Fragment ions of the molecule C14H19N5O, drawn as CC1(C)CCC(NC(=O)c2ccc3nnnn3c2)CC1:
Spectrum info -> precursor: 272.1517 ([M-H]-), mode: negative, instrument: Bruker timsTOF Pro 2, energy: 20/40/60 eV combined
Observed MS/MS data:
large (above 30% of base peak): 272.151 [C14H18N5O-], 91.030, 119.037 [C5H3N4-] | medium (5-30%): 244.145
